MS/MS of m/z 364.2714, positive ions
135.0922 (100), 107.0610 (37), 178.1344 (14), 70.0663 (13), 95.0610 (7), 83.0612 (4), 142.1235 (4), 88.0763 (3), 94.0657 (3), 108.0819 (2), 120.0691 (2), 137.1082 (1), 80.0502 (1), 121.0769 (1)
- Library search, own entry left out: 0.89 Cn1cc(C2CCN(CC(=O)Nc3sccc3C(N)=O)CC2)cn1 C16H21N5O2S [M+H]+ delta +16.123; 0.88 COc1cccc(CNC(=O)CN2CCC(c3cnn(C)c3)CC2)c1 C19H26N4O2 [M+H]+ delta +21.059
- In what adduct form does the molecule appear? [M+H]+
- Proposed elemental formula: C19H33N5O2
- Output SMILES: Cn1cc(C2CCN(CC(=O)NCC(C)(C)N3CCOCC3)CC2)cn1
- Instrument: Bruker timsTOF Pro 2
- CE: 60 eV
- CCS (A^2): 198.5
